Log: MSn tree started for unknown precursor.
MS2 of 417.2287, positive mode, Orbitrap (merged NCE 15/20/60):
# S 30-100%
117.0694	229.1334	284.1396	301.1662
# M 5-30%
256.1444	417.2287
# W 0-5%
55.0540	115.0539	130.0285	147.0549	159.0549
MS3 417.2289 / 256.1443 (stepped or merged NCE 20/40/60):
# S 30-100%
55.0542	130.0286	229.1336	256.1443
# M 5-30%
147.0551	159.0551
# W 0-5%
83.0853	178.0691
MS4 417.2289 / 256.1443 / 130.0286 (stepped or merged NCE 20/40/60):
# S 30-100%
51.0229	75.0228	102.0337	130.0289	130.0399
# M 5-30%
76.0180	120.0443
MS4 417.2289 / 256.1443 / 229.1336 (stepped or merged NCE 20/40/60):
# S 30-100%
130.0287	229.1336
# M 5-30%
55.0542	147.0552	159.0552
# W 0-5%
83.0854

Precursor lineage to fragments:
C25H29N4O2+, minus C10H11NO gives C15H18N3O+, minus C7H14N2 gives C8H4NO+
C25H29N4O2+, minus C10H11NO gives C15H18N3O+, minus CHN gives C14H17N2O+
What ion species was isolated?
[M+H]+
Which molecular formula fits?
C25H28N4O2
Q: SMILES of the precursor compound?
O=C(Cn1nc(N2CCCCCC2)c2ccccc2c1=O)NC1CCc2ccccc21
Compound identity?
2-[4-(AZEPAN-1-YL)-1-OXO-1,2-DIHYDROPHTHALAZIN-2-YL]-N-(2,3-DIHYDRO-1H-INDEN-1-YL)ACETAMIDE
